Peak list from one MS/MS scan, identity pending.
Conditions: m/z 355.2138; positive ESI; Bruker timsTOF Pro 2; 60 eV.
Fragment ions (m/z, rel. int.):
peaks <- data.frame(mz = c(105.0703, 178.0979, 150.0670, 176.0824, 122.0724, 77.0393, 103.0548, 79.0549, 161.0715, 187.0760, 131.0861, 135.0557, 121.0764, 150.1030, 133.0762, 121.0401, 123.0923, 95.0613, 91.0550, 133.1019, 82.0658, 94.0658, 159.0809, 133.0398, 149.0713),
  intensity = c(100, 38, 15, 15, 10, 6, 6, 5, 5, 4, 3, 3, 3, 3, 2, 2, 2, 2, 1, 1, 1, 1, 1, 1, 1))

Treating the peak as [M+H]+ leaves a neutral of 355.2138 - 1.0073 = 354.2065 Da.
The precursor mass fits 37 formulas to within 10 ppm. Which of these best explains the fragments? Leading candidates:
C17H27FN4O3 -0.6 ppm, 89%
C20H26N4O2 +2.7 ppm, 91%
C17H30N4O2S -6.8 ppm, 89%
C13H23FN10O +7.0 ppm, 89%
In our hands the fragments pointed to C20H26N4O2: +2.7 ppm, RDBE 10.
The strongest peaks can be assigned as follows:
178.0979 C9H12N3O+, loss of C11H15NO
176.0824 C9H10N3O+, loss of C11H17NO
161.0715 C9H9N2O+, loss of C11H18N2O
150.0670 C7H8N3O+, loss of C13H19NO
122.0724 C6H8N3+, loss of C14H19NO2
105.0703 C8H9+, loss of C12H18N4O2
103.0548 C8H7+, loss of C12H20N4O2
79.0549 C6H7+, loss of C14H20N4O2
77.0393 C6H5+, loss of C14H22N4O2; phenyl
Annotated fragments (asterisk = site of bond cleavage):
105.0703 *Cc1ccccc1C
103.0548 *Cc1ccccc1C
79.0549 *c1ccccc1*
77.0393 *c1ccccc1*
Compound: Cc1ccccc1CC(C)C(=O)N1CCC(c2nc(C(N)=O)c[nH]2)CC1; Formula: C20H26N4O2
